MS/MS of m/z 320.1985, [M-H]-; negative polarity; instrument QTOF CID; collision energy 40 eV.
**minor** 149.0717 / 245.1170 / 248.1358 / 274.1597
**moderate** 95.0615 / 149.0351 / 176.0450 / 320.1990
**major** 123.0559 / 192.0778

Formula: C17H27N3O3
Smiles: CCOC1CC(NC(=O)c2c(C)c(C)n[nH]c2=O)C1(CC)CC
